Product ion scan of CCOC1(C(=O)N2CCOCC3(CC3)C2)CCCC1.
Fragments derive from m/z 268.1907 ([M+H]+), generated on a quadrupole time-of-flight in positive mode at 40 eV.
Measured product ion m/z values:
67.055:28[C5H7+] 85.066:73[C5H9O+] 95.050:100[C6H7O+] 110.097:12[C7H12N+] 113.096:11[C7H13O+] 126.092:44[C7H12NO+] 128.108:17[C7H14NO+] 138.092:21[C8H12NO+]
